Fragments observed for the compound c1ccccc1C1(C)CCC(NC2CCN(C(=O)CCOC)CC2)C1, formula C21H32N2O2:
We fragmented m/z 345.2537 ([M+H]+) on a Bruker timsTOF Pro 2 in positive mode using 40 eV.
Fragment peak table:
# +++ >30%
84.082 [C5H10N+] 91.055 [C7H7+]
# ++ 5-30%
81.071 [C6H9+] 117.070 [C9H9+] 138.092 [C8H12NO+] 155.119 [C8H15N2O+] 170.118 [C9H16NO2+] 187.145 [C9H19N2O2+]
Collision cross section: 184.6
